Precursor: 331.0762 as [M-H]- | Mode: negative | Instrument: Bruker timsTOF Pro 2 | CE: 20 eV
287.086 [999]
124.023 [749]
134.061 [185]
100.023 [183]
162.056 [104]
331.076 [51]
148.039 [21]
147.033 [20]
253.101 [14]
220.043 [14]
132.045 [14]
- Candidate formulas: C24H12O2 (-0.8 ppm), C16H16N2O4S (+1.2 ppm), C13H14F6O3 (-3.7 ppm); 86 CHNOPSFCl formulas within 10 ppm
- Composition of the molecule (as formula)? C16H16N2O4S
- Assign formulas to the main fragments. 287.086 C15H15N2O2S-, 134.061 C8H8NO-, 124.023 C6H6NS-
- Can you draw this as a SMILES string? c1(OC)cc(CNC(=O)c2csc(C3CC3)n2)ccc1C(=O)O
- Which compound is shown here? 4-{[(2-cyclopropyl-1,3-thiazol-4-yl)formamido]methyl}-2-methoxybenzoic acid
